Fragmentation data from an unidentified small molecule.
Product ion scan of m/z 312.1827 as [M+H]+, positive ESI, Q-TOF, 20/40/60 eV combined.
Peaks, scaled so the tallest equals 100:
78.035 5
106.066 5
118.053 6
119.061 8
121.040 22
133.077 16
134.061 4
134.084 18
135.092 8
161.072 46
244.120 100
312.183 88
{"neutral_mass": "311.1746", "precursor_ion": "C17H22N5O+", "formula": "C17H21N5O", "rdbe": "10", "smiles": "CC(C1CC1)n1cc(NC(=O)c2ccc(NC3CC3)nc2)cn1"}
